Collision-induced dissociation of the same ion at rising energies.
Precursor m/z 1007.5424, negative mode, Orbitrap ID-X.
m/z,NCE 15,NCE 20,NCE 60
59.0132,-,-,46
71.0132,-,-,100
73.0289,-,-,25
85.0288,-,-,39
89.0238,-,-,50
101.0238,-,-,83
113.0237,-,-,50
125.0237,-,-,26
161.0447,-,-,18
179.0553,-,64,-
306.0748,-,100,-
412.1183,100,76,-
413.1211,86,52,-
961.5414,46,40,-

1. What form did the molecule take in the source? [M+HCOO]-
2. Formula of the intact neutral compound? C48H82O19
3. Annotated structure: CC(CCC(OC1OC(COC2OC(CO)C(O)C(O)C2O)C(O)C(O)C1OC1OC(CO)C(O)C(O)C1O)C(C)(C)O)C1CCC2(C)C3CC=C4C(CCC(O)C4(C)C)C3(C)C(O)CC12C
4. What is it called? Mogroside III A1
